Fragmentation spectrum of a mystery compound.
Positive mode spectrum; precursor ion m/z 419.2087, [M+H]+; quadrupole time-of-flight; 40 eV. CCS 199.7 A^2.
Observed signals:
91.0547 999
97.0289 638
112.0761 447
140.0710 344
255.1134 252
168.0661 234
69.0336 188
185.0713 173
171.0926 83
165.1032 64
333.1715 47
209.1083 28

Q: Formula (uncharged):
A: C24H26N4O3
Q: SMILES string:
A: c1ccccc1NC(=O)CN(C)C(=O)C1CCOC1c1cnn(Cc2ccccc2)c1
Q: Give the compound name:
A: 2-{1-[(2S,3S)-2-(1-benzyl-1H-pyrazol-4-yl)oxolan-3-yl]-N-methylformamido}-N-phenylacetamide
